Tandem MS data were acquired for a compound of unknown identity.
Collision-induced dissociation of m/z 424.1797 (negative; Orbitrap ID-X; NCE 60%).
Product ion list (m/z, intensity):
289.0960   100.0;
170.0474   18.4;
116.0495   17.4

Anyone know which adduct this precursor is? [M+Cl]-
Mass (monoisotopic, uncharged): 389.2103
Precursor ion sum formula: C24H27ClN3O2-
State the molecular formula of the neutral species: C24H27N3O2
Degree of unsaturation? 13
Moieties: amide, benzene ring, indole, piperidine
In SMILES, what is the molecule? Cc1cccc(C(=O)Nc2c(C(=O)N3CCC(C)CC3)[nH]c3ccc(C)cc23)c1
